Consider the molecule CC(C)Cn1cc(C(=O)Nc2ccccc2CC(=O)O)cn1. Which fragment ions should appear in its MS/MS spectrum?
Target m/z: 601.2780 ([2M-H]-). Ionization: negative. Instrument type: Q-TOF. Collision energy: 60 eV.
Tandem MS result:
pk 123.093 100 <C7H11N2->
pk 256.146 58 <C15H18N3O->
pk 67.031 7 <C3H3N2->
CCS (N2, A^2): 241.7
